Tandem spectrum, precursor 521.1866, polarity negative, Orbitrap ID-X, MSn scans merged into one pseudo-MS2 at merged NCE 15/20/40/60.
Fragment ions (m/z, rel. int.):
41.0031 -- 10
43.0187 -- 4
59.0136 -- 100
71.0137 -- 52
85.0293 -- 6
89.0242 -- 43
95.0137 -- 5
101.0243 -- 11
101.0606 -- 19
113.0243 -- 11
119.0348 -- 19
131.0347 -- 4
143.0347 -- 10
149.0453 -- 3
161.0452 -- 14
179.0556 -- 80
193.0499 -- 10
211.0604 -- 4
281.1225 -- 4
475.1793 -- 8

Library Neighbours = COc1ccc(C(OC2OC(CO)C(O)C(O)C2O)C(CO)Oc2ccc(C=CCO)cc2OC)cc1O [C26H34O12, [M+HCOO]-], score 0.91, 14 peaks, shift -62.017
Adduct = [M+HCOO]-
Neutral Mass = 476.1894
Formula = C21H32O12
Diagnostic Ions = 113.0243 = hexuronic-acid or hexose ring fragment, 59.0136 = acetate or sugar cross-ring ion
Smiles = CC(C)CC(=O)OC1OC=C(COC2OC(CO)C(O)C(O)C2O)C2C3OC3C(O)(CO)C12
Name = Kanokoside A
Reported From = Valeriana officinalis, Valeriana fauriei
